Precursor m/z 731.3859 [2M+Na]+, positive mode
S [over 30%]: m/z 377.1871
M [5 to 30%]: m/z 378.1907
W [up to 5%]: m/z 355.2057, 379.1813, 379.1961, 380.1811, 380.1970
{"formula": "C18H30N2O3S", "fragments": "377.1871 C18H30N2NaO3S+", "instrument": "Bruker timsTOF Pro 2", "collision_energy": "40 eV", "ccs": "275.2"}
